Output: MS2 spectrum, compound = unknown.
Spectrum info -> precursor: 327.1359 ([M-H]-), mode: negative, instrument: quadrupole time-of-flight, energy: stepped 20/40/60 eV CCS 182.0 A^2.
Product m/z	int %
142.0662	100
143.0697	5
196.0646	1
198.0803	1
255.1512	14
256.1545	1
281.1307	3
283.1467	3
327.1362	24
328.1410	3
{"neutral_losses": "CO2 (carbon dioxide) to 283.1467", "formula": "C18H20N2O4", "rdbe": "10", "smiles": "N(CC(=O)O)(C(=O)c1cc(C)nc2ccccc12)C1CCOCC1"}
